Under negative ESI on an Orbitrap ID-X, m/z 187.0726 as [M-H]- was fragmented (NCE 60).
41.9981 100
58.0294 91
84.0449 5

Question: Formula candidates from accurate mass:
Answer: C7H12N2O4 (+0.9 ppm)
Question: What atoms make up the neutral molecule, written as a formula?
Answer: C7H12N2O4
Question: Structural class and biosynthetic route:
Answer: Amino acids and Peptides; Small peptides
Question: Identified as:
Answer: N-Acetyl-L-glutamine
Question: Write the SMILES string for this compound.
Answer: C(CC(N)=O)C(NC(C)=O)C(=O)O
Question: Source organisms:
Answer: Caenorhabditis elegans
